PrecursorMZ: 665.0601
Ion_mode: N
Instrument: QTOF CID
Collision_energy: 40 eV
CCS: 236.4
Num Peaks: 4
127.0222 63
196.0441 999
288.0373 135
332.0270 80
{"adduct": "[2M-H]-", "formula": "C12H15NO6S2", "fragments": "332.0270 C12H14NO6S2-; 288.0373 C11H14NO4S2-; 196.0441 C9H10NO2S-", "smiles": "COCc1csc(C(=O)N2CCS(=O)(=O)CC2C(=O)O)c1"}
